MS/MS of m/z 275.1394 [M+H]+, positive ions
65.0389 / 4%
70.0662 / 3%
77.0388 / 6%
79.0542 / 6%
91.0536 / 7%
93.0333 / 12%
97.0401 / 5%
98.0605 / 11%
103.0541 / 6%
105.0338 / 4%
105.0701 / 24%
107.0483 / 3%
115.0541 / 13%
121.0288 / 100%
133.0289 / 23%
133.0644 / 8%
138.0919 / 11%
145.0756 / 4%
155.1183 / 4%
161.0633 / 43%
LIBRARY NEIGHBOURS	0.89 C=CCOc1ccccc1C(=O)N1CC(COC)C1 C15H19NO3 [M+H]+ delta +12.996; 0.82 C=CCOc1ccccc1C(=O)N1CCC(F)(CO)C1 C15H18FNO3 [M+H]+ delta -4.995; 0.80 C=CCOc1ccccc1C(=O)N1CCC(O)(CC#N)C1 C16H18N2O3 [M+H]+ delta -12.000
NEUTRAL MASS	274.1317
CANDIDATE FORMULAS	C15H18N2O3 (+1.4 ppm), C11H22F3O2P (+4.3 ppm), C13H23O4P (-4.6 ppm), C15H18F4 (-8.5 ppm); 18 CHNOPSFCl formulas within 10 ppm
FORMULA	C15H18N2O3
FRAGMENTS	138.0919 C8H12NO+, 133.0644 C9H9O+, 133.0289 C8H5O2+, 121.0288 C7H5O2+, 115.0541 C9H7+, 105.0701 C8H9+, 98.0605 C5H8NO+, 93.0333 C6H5O+
DIAGNOSTIC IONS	77.0388 = phenyl
SMILES	C=CCOc1ccccc1C(=O)NCC1CCC(=O)N1
INSTRUMENT	Bruker timsTOF Pro 2
COLLISION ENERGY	40 eV
CCS	162.9
